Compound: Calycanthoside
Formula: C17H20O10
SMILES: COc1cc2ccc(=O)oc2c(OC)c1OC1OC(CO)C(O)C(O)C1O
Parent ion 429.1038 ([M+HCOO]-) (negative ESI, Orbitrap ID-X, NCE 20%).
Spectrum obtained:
```
221.045  1.00 C11H9O5-
44.998  0.13 CHO2-
206.022  0.02 C10H6O5-
```
